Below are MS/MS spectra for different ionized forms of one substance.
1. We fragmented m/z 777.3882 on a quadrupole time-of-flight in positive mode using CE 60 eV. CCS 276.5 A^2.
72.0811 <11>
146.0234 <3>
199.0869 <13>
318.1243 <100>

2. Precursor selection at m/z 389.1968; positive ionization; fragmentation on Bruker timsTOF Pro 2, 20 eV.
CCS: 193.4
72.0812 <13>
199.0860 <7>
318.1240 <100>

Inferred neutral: 388.1905 from 777.3882 as [2M+H]+, 388.1895 from 389.1968 as [M+H]+
- Predicted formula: C23H24N4O2
- Note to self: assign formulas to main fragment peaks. from the [M+H]+ precursor, 318.1240 C19H16N3O2+; 199.0860 C12H11N2O+; 72.0812 C4H10N+
- 2D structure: Cc1cc(C)n(-c2ccc(C(=O)Nc3ccccc3C(=O)N3CCCC3)cc2)n1
- Identity: 4-(3,5-dimethyl-1H-pyrazol-1-yl)-N-[2-(pyrrolidine-1-carbonyl)phenyl]benzamide
